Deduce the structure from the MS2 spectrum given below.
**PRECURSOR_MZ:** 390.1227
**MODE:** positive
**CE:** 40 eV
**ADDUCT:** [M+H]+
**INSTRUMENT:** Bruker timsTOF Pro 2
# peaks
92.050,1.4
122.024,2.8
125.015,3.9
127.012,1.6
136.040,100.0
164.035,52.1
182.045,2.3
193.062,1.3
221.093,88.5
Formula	C19H20ClN3O4
Smiles	CCN(CC(=O)NCc1ccc(Cl)cc1)C(=O)c1cccc(C(=O)OC)n1
